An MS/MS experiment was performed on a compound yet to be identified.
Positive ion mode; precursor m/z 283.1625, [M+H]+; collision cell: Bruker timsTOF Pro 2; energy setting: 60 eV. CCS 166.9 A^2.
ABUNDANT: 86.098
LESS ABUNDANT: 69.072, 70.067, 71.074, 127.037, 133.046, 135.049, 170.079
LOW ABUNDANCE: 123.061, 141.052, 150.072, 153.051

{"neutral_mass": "282.1544", "precursor_ion": "C15H21F2N2O+", "fragments": "170.079 C9H10F2N+, 127.037 C7H5F2+, 86.098 C5H12N+, 70.067 C4H8N+, 69.072 C5H9+", "formula": "C15H20F2N2O", "rdbe": "6", "groups": "amide, primary amine, benzene ring, aryl fluoride", "smiles": "CC(C)(C)C(N)C(=O)N1CCc2c(F)ccc(F)c2C1"}
